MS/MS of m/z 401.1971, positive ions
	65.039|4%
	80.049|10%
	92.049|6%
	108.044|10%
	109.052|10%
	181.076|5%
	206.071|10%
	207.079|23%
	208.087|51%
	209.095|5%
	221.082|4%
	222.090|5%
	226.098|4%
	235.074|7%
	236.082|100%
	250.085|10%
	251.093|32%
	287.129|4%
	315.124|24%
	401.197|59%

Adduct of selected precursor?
[M+H]+
Formulas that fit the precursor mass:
C20H29FO7 (+0.2 ppm), C24H24N4O2 (-0.3 ppm), C16H28N6O4S (+1.4 ppm), C13H26F6N4O3 (-2.7 ppm), C15H32N2O8S (+4.7 ppm); 51 CHNOPSFCl formulas within 5 ppm
Give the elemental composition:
C24H24N4O2
Peak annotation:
315.124 C19H15N4O+, 251.093 C14H11N4O+, 236.082 C14H10N3O+, 208.087 C13H10N3+, 207.079 C13H9N3+
SMILES:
CCOc1ccc(Nc2nc3ccccc3nc2Nc2ccc(OCC)cc2)cc1
Which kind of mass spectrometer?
Orbitrap ID-X, MSn scans merged into one pseudo-MS2
CE:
merged NCE 20/40/60
